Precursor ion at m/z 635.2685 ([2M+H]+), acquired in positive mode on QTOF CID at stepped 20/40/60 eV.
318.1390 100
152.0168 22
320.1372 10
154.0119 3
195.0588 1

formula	C15H19N5OS
precursor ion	C30H39N10O2S2+
fragments	318.1390 C15H20N5OS+, 152.0168 C7H6NOS+
rdbe	9
smiles	CC(C)c1nnc2n1CCN(C(=O)c1csc(C3CC3)n1)C2
